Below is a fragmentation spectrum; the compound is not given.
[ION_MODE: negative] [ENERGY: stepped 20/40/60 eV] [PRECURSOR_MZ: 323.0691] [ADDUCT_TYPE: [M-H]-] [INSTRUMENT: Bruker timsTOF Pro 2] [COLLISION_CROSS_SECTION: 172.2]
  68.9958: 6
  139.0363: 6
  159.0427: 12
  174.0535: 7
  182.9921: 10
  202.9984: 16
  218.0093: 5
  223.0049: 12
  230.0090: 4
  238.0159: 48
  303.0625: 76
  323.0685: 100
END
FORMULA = C12H15F3N2O3S
SMILES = CNC(=O)CCNS(=O)(=O)c1ccc(CC(F)(F)F)cc1
